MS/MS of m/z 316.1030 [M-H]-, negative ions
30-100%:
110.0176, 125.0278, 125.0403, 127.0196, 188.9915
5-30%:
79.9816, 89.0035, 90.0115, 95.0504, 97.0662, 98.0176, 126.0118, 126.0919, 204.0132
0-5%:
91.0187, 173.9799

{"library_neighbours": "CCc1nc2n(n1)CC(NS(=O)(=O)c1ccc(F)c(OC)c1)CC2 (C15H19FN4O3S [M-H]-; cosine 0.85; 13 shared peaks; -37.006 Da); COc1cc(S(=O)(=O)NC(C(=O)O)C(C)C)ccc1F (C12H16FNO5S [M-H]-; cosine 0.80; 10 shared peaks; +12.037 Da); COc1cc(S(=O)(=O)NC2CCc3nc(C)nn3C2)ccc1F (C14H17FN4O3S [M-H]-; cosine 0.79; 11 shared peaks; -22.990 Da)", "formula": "C14H20FNO4S", "fragments": "204.0132 C7H7FNO3S-; 188.9915 C6H4FNO3S-; 125.0403 C7H6FO-; 110.0176 C6H3FO-; 97.0662 C6H9O-", "groups": "alcohol, methoxy, sulfonamide, benzene ring, aryl fluoride", "smiles": "COc1cc(S(=O)(=O)NCC2CCCCC2O)ccc1F", "instrument": "Bruker timsTOF Pro 2", "collision_energy": "60 eV", "ccs": "172.6"}
